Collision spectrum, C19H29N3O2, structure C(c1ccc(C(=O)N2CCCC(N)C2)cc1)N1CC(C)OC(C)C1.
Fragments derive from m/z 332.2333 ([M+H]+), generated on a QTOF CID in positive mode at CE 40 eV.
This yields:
major:
82.066 [C5H8N+] 91.055 [C7H7+] 99.092 [C5H11N2+] 120.082 [C8H10N+] 172.113 [C12H14N+] 232.134 [C14H18NO2+]
moderate:
105.035 [C7H5O+] 125.072 [C6H9N2O+]
